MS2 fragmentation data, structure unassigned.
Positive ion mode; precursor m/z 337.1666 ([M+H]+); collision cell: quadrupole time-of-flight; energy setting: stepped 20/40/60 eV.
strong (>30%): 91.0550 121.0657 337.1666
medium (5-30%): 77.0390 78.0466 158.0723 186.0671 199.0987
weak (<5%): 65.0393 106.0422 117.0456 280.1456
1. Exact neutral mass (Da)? 336.1586
2. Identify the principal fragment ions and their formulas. 186.0671 C10H8N3O+; 158.0723 C9H8N3+; 121.0657 C8H9O+; 91.0550 C7H7+; 77.0390 C6H5+
3. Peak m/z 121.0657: C8H9O+
4. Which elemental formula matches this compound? C19H20N4O2
5. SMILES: COc1cccc(CN(C)C(=O)c2ccc(-c3ncn(C)n3)cc2)c1
